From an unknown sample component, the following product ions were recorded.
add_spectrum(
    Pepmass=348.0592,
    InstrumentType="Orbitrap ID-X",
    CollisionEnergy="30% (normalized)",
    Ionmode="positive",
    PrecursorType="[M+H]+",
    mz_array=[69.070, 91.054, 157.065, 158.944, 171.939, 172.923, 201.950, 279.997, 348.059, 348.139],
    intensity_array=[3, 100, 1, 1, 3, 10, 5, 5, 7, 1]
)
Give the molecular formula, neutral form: C17H18BrNO2. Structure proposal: O=C(c1ccc(Br)o1)N(Cc1ccccc1)CC1CCC1.
